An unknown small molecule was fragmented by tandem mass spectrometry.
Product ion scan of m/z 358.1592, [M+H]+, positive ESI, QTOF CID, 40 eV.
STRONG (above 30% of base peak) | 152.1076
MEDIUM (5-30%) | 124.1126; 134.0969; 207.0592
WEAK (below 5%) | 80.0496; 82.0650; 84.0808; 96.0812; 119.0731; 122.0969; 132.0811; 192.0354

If [M+H]+ is correct, the neutral compound is 358.1592 - 1.0073 = 357.1519 Da.
With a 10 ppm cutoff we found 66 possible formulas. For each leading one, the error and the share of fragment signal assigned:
C12H23N9S2 +0.4 ppm, 100%
C17H17F2N7 +1.6 ppm, 100%
C19H23N3O2S +2.3 ppm, 100%
Fragment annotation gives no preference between C19H23N3O2S and C12H23N9S2; C19H23N3O2S is the formula (+2.3 ppm, RDBE 10).
Can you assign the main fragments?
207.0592 C10H11N2OS+, loss of C9H13NO
152.1076 C9H14NO+, loss of C10H10N2OS
134.0969 C9H12N+, loss of C10H12N2O2S
124.1126 C8H14N+, loss of C11H10N2O2S
96.0812 C6H10N+, loss of C13H14N2O2S
Cleavage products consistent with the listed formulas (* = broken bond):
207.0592 *Nc1nc(-c2ccccc2OC)cs1
152.1076 *C(=O)C1CCN(C2CC2)CC1
124.1126 *C1CCN(C2CC2)CC1
The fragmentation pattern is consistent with n1c(-c2ccccc2OC)csc1NC(=O)C1CCN(C2CC2)CC1, formula C19H23N3O2S.
